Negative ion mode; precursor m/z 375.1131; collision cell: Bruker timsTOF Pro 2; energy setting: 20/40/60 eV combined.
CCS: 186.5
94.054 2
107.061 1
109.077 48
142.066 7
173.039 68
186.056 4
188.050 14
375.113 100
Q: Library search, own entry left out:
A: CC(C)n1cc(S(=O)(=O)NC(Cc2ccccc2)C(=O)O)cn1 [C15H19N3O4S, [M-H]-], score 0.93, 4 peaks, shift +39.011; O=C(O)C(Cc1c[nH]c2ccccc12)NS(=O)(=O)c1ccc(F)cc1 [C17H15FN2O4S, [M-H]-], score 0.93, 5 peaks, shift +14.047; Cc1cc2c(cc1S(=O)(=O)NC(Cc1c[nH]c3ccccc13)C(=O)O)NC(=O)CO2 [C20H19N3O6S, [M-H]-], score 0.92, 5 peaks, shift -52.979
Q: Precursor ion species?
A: [M-H]-
Q: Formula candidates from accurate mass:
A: C13H25FO9S (+0.1 ppm), C17H20N4O4S (-0.4 ppm), C23H15F3N2 (+4.4 ppm), C17H17FN4O5 (+5.5 ppm), C14H19ClF2N6O2 (-5.9 ppm); 128 CHNOPSFCl formulas within 10 ppm
Q: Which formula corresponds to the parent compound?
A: C17H20N4O4S
Q: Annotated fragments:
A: 188.050 C6H10N3O2S-, 186.056 C11H8NO2-, 173.039 C6H9N2O2S-, 142.066 C10H8N-, 109.077 C6H9N2-
Q: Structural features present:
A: carboxylic acid; sulfonamide; benzene ring; indole; pyrazole
Q: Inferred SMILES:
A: c1(S(=O)(=O)NC(Cc2c[nH]c3ccccc23)C(=O)O)c(C)nn(C)c1C
